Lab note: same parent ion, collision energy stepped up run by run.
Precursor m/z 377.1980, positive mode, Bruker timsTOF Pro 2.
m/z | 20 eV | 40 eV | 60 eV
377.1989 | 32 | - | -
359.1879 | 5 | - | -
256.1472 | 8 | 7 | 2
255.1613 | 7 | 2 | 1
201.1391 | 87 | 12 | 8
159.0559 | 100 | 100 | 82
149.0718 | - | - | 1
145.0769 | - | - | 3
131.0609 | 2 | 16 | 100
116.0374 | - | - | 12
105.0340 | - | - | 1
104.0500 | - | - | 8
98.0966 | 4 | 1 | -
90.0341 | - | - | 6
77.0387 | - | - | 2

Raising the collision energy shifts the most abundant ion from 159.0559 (C9H7N2O+) to 131.0609 (C8H7N2+).
{"adduct": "[M+H]+", "fragments": "201.1391 C13H17N2+, 159.0559 C9H7N2O+, 131.0609 C8H7N2+, 116.0374 C7H4N2+", "formula": "C22H24N4O2", "smiles": "Cn1cnc2cc(C(=O)N3CCCCC3CNC(=O)c3ccccc3)ccc21"}
